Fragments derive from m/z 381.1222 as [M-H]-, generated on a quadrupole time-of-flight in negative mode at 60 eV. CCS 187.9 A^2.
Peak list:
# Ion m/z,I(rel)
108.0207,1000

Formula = C14H21F3N4O3S
Smiles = CC1(C)C(C(F)(F)F)CCN1C(=O)Nc1ccn(CCS(C)(=O)=O)n1
